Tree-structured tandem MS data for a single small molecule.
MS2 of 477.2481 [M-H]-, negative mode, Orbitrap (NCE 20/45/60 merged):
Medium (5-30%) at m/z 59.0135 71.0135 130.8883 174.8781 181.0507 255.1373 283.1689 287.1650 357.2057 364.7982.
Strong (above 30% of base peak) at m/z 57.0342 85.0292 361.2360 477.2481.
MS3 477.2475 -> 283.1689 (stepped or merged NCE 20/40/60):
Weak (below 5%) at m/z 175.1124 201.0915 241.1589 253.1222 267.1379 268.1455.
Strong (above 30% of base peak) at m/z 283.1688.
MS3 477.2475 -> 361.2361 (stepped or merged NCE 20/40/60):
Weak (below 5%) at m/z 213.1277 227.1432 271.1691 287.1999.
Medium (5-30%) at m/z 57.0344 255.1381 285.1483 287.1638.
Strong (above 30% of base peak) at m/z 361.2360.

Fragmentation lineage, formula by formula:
C26H37O8- -(C7H14O6)-> C19H23O2-
C26H37O8- -(C4H4O4)-> C22H33O4-
FORMULA	C26H38O8
SMILES	C=C1CC2C(C)(CCC(=O)O)C(C(C)(C)O)CCC2(C)C2C(=O)OC(C)(C(=O)OC)C(=O)C12C
